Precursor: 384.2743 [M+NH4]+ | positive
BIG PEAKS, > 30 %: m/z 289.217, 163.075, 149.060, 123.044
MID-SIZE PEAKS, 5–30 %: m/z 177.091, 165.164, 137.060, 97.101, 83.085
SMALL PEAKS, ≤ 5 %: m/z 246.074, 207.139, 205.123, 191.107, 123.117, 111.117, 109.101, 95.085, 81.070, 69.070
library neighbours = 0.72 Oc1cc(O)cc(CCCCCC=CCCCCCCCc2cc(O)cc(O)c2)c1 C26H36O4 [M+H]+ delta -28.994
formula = C21H34O5
smiles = CC(=O)OC(CCCCCCCCCC(C)O)Cc1cc(O)cc(O)c1
instrument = Orbitrap ID-X
collision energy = NCE 30%
